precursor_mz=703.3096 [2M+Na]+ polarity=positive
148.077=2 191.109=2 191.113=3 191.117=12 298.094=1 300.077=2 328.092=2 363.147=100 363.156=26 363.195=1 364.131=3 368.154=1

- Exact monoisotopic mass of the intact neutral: 340.1598
- Neutral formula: C17H22F2N2O3
- Give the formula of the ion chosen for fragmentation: C34H44F4N4NaO6+
- Peak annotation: 191.117 C11H15N2O+
- Rings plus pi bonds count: 7
- Substructure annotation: amide, benzene ring, piperidine, aryl fluoride
- Top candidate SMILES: CN(C)C(=O)CC1CCN(C(=O)COc2ccc(F)cc2F)CC1
- Which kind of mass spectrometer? Bruker timsTOF Pro 2
- Energy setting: 60 eV
- Collision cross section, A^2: 249.1
